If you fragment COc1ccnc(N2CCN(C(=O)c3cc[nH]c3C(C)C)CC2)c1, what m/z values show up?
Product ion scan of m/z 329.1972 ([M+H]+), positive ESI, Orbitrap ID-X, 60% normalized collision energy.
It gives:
strong (>30%): 108.0807 [C7H10N+] 136.0757 [C8H10NO+] 151.0866 [C8H11N2O+]
medium (5-30%): 68.0494 [C4H6N+] 80.0493 [C5H6N+] 93.0572 [C6H7N+] 121.0522 [C7H7NO+]
weak (<5%): 194.1289 [C10H16N3O+]
